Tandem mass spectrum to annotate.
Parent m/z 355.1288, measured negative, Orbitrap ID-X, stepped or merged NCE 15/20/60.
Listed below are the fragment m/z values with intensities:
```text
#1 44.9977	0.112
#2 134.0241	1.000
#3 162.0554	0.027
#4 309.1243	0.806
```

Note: [M+HCOO]- assumed; M = 355.1288 - 44.9982 = 310.1306 Da.
Only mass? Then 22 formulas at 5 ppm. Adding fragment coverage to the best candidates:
C16H20F2N2S -3.0 ppm, 100%
C18H18N2O3 -3.7 ppm, 100%
C14H14N8O +5.0 ppm, 59%
Tie-break: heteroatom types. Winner C18H18N2O3 (-3.7 ppm, RDBE 11); runner-up C16H20F2N2S needs more element kinds.
Key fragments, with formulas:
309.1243 C18H17N2O3-, loss of formic acid from the adduct (CH2O2)
134.0241 C7H4NO2-, loss of C12H15NO3
Substructures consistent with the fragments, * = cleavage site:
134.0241 *n1c(=O)oc2ccccc21
Spectrum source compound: c1c(C)cc(C)cc1NC(=O)CCn1c(=O)oc2ccccc21, C18H18N2O3.
